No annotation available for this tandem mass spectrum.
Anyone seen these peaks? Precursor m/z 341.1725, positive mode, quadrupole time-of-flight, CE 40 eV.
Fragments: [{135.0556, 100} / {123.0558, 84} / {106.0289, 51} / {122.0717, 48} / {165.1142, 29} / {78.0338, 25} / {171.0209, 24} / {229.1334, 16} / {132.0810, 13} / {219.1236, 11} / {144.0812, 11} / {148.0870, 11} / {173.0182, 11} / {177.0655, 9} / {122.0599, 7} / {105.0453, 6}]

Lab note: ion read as [M+H]+, so M = 341.1725 - 1.0073 = 340.1652 Da.
At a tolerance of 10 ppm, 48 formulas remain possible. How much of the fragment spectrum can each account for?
C17H20N6O2 +1.3 ppm, 98%
C14H21FN6O3 -2.0 ppm, 98%
C15H25N4O3P -3.5 ppm, 98%
C16H25ClN4O2 -4.1 ppm, 94%
Equal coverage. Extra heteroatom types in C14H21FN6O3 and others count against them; C17H20N6O2 stands (+1.3 ppm, RDBE 11).
Candidate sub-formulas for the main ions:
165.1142 C8H13N4+, loss of C9H8N2O2
135.0556 C7H7N2O+, loss of C10H14N4O
123.0558 C6H7N2O+, loss of C11H14N4O
122.0717 C6H8N3+, loss of C11H13N3O2
106.0289 C6H4NO+, loss of C11H17N5O
Fragment-to-structure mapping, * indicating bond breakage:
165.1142 *N1CCN(c2ncccn2)CC1
135.0556 *CNC(=O)c1ccccn1
123.0558 *NC(=O)c1ccccn1
106.0289 *C(=O)c1ccccn1
Identity: N-{3-oxo-3-[4-(pyrimidin-2-yl)piperazin-1-yl]propyl}pyridine-2-carboxamide, C17H20N6O2, structure O=C(NCCC(=O)N1CCN(c2ncccn2)CC1)c1ccccn1.
